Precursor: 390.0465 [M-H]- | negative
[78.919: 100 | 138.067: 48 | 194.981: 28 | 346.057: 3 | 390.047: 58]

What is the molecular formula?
C17H18BrN3O3
SMILES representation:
Cc1cc(C(=O)N2CC(C(=O)O)C(c3ccc(Br)cc3)C2)n(C)n1
Instrument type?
Bruker timsTOF Pro 2
Collision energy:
20/40/60 eV combined
CCS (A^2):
190.5
